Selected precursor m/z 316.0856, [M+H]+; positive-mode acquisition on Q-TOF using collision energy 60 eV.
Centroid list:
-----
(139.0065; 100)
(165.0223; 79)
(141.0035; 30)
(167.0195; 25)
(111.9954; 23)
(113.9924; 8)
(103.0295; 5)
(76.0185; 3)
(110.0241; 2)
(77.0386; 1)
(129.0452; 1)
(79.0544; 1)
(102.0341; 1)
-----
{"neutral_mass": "315.0775", "precursor_ion": "C16H15ClN3O2+", "fragments": "165.0223 C8H6ClN2+", "formula": "C16H14ClN3O2", "rdbe": "11", "groups": "imide, pyridine, imidazole, aryl chloride", "smiles": "O=C1C2CC=CCC2C(=O)N1Cc1cn2cc(Cl)ccc2n1", "name": "2-({6-chloroimidazo[1,2-a]pyridin-2-yl}methyl)-2,3,3a,4,7,7a-hexahydro-1H-isoindole-1,3-dione"}
